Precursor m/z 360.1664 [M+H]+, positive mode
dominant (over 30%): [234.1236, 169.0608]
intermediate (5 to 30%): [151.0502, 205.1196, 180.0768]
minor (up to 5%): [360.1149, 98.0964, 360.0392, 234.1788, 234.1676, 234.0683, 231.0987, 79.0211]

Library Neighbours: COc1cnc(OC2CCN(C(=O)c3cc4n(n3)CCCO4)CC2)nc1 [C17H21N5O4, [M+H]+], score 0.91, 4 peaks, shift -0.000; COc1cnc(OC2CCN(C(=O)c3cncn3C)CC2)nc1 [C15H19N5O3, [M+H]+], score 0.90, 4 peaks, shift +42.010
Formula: C17H21N5O4
Smiles: COc1cncc(OC2CCCN(C(=O)c3cc4n(n3)CCCO4)C2)n1
Instrument: Orbitrap ID-X
Collision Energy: NCE 30%
